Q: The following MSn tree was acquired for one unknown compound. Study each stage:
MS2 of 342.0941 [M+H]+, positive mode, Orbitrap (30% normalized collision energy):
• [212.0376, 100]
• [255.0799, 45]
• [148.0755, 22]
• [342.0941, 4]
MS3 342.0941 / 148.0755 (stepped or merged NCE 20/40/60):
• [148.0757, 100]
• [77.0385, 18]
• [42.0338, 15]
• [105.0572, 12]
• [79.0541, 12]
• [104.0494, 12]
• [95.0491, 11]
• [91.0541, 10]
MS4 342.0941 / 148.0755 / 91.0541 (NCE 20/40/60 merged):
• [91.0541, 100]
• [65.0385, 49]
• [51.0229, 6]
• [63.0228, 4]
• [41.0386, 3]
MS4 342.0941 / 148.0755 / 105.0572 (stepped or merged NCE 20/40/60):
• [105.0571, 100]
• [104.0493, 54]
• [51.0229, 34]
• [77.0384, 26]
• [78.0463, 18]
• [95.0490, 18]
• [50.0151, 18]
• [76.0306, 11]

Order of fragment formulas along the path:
C14H20N3O3S2+, minus C5H10N2O2S2 gives C9H10NO+, minus C2H3NO gives C7H7+
C14H20N3O3S2+, minus C5H10N2O2S2 gives C9H10NO+, minus C2H3O gives C7H7N+
FORMULA: C14H19N3O3S2
SMILES: CCSC1=NCCN1C(=O)c1ccc(S(=O)(=O)N(C)C)cc1
